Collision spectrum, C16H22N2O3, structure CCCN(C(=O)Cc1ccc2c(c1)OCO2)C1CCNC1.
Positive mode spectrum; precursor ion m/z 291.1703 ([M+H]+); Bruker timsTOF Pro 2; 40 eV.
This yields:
strong: 135.045. medium: 70.066,101.108,129.139. weak: 77.039,100.112,112.113.
